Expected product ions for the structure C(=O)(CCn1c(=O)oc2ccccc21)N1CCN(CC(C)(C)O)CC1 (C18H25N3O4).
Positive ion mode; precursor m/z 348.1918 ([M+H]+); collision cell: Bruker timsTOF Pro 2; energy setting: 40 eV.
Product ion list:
data <- data.frame(moz = c(77.039, 82.066, 98.060, 98.097, 124.076, 136.039, 141.139, 148.040, 152.108, 190.050, 195.150, 330.182),
  intensity = c(4, 2, 2, 7, 28, 6, 21, 100, 17, 18, 13, 23),
  label = c("C6H5+", "C5H8N+", "C5H8NO+", "C6H12N+", "C7H10NO+", "C7H6NO2+", "C8H17N2+", "C8H6NO2+", "C9H14NO+", "C10H8NO3+", "C11H19N2O+", "C18H24N3O3+"))
CCS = 178.6
